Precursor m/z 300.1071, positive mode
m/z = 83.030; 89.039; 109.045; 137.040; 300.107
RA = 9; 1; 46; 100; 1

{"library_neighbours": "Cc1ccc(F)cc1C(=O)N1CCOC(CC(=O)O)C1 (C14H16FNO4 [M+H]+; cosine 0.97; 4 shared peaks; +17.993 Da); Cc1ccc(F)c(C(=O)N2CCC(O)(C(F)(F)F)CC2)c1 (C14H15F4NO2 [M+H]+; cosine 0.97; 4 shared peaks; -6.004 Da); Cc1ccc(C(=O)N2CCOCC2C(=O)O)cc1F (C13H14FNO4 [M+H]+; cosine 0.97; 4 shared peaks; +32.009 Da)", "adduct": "[M+H]+", "candidate_formulas": "C14H18FNO3S (+2.3 ppm), C10H17F3N3O2P (-4.1 ppm), C8H19Cl2N7O (-10.0 ppm); 34 CHNOPSFCl formulas within 10 ppm", "formula": "C14H18FNO3S", "diagnostic_ions": "109.045 = fluorobenzyl", "smiles": "Cc1cc(F)ccc1C(=O)N1CCC(C)S(=O)(=O)CC1", "instrument": "Bruker timsTOF Pro 2", "collision_energy": "stepped 20/40/60 eV", "ccs": "163.9"}
